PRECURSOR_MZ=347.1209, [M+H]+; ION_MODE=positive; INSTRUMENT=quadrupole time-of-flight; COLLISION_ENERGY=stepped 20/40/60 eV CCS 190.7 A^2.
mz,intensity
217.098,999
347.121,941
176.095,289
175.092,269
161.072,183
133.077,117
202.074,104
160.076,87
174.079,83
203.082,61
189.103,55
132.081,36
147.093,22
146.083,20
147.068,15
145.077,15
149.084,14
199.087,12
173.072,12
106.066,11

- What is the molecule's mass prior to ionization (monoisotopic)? 346.1129
- Annotated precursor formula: C18H17F2N2O3+
- Peak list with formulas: 203.082 C11H11N2O2+; 189.103 C11H13N2O+; 174.079 C10H10N2O+; 132.081 C9H10N+
- Composition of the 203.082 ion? C11H11N2O2+
- What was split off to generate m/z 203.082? C7H6F2O
- Which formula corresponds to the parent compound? C18H16F2N2O3
- Determine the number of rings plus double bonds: 11
- What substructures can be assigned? amide, lactam, benzene ring, aryl fluoride
- Structure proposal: CN1C(=O)CCc2cc(NC(=O)COc3ccc(F)c(F)c3)ccc21
- Compound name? 2-(3,4-difluorophenoxy)-N-(1-methyl-2-oxo-1,2,3,4-tetrahydroquinolin-6-yl)acetamide
